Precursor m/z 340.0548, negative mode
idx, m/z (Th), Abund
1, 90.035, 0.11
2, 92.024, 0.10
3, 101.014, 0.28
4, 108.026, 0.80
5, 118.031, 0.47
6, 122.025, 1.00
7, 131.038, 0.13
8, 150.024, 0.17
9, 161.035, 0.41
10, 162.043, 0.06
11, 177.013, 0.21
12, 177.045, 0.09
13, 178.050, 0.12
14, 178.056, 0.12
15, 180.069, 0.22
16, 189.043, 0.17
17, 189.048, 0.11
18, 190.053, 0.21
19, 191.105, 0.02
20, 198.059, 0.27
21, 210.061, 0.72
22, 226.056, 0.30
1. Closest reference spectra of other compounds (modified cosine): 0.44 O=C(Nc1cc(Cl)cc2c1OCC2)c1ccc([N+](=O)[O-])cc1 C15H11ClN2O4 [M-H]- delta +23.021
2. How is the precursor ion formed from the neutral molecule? [M-H]-
3. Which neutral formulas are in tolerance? C11H15Cl2F2N5O (-0.3 ppm), C14H10F3N3O4 (-0.8 ppm), C12H9F6N3O2 (+6.4 ppm); 101 CHNOPSFCl formulas within 10 ppm
4. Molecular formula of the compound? C14H10F3N3O4
5. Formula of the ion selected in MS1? C14H9F3N3O4-
6. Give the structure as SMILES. O=C(Nc1cccn(CC(F)(F)F)c1=O)c1ccc([N+](=O)[O-])cc1
7. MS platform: Bruker timsTOF Pro 2
8. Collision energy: 60 eV
9. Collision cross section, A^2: 172.4
